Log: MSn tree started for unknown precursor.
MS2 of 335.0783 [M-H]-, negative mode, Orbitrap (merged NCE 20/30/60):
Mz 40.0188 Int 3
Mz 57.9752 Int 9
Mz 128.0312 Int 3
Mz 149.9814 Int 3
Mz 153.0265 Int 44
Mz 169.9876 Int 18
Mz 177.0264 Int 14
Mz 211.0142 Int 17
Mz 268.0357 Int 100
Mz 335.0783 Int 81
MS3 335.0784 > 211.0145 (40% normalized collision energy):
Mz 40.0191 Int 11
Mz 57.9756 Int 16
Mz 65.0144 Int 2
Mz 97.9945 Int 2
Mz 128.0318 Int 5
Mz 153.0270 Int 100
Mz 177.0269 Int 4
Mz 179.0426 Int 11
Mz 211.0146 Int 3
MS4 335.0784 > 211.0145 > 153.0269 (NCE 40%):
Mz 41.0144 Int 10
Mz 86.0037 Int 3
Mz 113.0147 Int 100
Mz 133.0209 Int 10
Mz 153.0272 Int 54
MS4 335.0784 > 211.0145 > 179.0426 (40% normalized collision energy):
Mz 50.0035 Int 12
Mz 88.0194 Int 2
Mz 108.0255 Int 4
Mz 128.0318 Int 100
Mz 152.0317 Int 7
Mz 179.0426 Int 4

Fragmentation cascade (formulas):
C15H13F2N4OS- -(C6H8N2O)-> C9H5F2N2S- -(C2H2S)-> C7H3F2N2-
C15H13F2N4OS- -(C6H8N2O)-> C9H5F2N2S- -(S)-> C9H5F2N2-
Neutral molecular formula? C15H14F2N4OS. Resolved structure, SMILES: CC(C#N)CN(C)C(=O)c1csc(Nc2cc(F)cc(F)c2)n1.
